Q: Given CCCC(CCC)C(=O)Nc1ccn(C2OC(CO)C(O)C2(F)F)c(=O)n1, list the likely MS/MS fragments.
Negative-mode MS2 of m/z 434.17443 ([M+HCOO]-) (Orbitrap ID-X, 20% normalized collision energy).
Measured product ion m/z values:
388.16727 100 C17H24F2N3O5-
345.16162 27 C16H23F2N2O4-
236.13991 25 C12H18N3O2-
222.05164 8 C9H8N3O4-
318.14475 8 C16H20N3O4-
368.16116 5 C17H23FN3O5-
292.16586 5 C15H22N3O3-
305.14960 4 C16H21N2O4-
348.15503 4 C17H22N3O5-
